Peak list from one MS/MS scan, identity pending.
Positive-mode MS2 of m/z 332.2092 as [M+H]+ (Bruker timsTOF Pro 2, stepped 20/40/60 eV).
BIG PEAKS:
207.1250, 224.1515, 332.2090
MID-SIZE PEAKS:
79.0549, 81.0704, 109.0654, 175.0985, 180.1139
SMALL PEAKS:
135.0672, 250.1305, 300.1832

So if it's [M+H]+, the molecule itself is 332.2092 - 1.0073 = 331.2019 Da.
There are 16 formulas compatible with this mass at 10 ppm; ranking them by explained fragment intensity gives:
C14H26FN5O3 -0.1 ppm, 100%
C15H30N3O3P -1.7 ppm, 100%
C17H25N5O2 +3.3 ppm, 100%
C16H30ClN3O2 -2.2 ppm, 95%
Fragment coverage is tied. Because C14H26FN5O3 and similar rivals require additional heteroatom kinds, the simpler C17H25N5O2 is chosen (+3.3 ppm; RDBE 8).
My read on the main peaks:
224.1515 C10H18N5O+, loss of C7H8O
207.1250 C10H15N4O+, loss of C7H11NO
175.0985 C9H11N4+, loss of C8H15NO2
109.0654 C7H9O+, loss of C10H17N5O
81.0704 C6H9+, loss of C11H17N5O2
Fragment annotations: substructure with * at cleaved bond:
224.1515 *NCC1CC(OC)CN1c1cc(N)ncn1
207.1250 *CC1CC(OC)CN1c1cc(N)ncn1
175.0985 *CC1CC(*)CN1c1cc(N)ncn1
109.0654 *C(=O)C=C1CCCC1
Annotation: COC1CC(CNC(=O)C=C2CCCC2)N(c2cc(N)ncn2)C1, C17H25N5O2
